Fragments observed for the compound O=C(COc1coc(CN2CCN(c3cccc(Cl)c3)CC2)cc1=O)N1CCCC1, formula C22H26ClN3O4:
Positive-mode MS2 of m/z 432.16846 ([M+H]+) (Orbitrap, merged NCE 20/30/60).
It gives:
109.02841 8
111.04402 19
166.04202 8
193.05278 13
194.06066 28
220.07651 17
361.09517 100
432.16944 14
